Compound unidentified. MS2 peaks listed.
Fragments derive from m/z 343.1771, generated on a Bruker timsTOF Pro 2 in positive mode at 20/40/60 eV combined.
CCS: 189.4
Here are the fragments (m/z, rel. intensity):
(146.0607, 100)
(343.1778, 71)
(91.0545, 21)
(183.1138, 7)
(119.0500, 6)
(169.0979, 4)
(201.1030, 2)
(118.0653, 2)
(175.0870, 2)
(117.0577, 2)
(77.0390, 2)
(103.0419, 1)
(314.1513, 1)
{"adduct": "[M+H]+", "formula": "C18H22N4O3", "smiles": "C1C(N2CC(C(=O)NC)CC2=O)CN1Cc1ccc(OC)c(C#N)c1"}
